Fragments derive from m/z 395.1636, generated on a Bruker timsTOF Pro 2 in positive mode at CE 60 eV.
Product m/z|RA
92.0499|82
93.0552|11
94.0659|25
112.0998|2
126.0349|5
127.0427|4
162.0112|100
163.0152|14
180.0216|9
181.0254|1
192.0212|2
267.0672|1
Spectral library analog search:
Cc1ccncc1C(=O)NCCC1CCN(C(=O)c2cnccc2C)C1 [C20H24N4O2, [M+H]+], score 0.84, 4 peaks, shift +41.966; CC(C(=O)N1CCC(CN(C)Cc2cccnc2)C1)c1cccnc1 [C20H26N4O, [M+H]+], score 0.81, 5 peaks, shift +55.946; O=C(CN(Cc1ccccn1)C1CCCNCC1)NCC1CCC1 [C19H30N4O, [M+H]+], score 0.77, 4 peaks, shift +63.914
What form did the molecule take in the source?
[M+H]+
Which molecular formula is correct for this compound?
C22H23ClN4O
Double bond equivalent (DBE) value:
13
Canonical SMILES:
CN(Cc1cccnc1)CC1CCN(C(=O)c2ccc3ccc(Cl)cc3n2)C1
